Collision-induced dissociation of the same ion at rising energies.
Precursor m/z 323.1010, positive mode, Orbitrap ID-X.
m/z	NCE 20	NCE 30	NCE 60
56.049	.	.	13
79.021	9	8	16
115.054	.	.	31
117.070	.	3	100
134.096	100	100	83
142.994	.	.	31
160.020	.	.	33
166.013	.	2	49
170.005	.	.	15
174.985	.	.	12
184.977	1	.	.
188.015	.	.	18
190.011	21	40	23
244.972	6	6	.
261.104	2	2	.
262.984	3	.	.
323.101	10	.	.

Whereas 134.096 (C9H12N+) is the most intense fragment under gentle conditions, 117.070 (C9H9+) prevails under harsh ones.
- What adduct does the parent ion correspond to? [M+H-H2O]+
- Propose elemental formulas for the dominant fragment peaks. 190.011 C7H3F3NO2+; 170.005 C7H2F2NO2+; 134.096 C9H12N+; 117.070 C9H9+; 115.054 C9H7+; 56.049 C3H6N+
- Anyone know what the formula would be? C16H15F3N2O3
- Elucidated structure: CC(O)(CNC(=O)c1c[nH]c(=O)c(C(F)(F)F)c1)c1ccccc1
